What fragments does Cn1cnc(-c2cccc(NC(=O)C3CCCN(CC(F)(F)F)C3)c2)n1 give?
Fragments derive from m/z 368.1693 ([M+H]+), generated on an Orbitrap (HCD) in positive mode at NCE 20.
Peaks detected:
mz, RA, annotation
166.0837, 532, C7H11F3N+
175.0978, 1000, C9H11N4+
184.0758, 31, C12H10NO+
194.0787, 255, C8H11F3NO+
203.0561, 43, 
350.1584, 29, C17H19F3N5+
368.1690, 317, C17H21F3N5O+
